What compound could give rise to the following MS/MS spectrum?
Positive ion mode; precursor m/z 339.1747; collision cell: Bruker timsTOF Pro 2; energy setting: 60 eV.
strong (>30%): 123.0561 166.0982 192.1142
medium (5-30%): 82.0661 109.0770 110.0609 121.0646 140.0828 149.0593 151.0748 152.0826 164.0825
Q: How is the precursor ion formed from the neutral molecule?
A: [M+H]+
Q: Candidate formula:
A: C15H20F2N6O
Q: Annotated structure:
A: COc1cc(C)nc(N2CCN(Cc3nccn3C(F)F)CC2)n1
Q: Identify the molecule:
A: 2-(4-{[1-(difluoromethyl)-1H-imidazol-2-yl]methyl}piperazin-1-yl)-4-methoxy-6-methylpyrimidine
